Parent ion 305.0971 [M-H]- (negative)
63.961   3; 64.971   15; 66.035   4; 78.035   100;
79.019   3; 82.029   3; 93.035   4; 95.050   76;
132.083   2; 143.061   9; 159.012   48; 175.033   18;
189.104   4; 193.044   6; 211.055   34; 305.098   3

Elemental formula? C15H18N2O3S. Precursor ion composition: C15H17N2O3S-. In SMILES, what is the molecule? Cc1cc(S(=O)(=O)NC(c2cccnc2)C2CC2)c(C)o1. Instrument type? Bruker timsTOF Pro 2. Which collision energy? 40 eV. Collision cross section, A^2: 169.0.
